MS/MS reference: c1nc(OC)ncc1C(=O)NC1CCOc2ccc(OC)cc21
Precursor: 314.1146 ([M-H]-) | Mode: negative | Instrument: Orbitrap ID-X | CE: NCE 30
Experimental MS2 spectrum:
Major (over 30%)	271.0593 286.0829 95.0246 123.0447
Moderate (5 to 30%)	314.1142 108.0212 152.0460 109.0403 41.9981
Minor (up to 5%)	148.0399 299.0907 176.0711
